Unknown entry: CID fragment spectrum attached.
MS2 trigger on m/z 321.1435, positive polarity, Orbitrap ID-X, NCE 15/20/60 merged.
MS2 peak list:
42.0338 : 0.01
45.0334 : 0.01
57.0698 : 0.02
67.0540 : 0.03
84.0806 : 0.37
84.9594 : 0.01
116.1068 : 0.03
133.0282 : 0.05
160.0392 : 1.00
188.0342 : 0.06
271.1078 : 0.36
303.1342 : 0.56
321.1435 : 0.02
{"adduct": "[M+H]+", "formula": "C16H20N2O5", "smiles": "COCCC(C)(O)CNC(=O)CN1C(=O)c2ccccc2C1=O"}
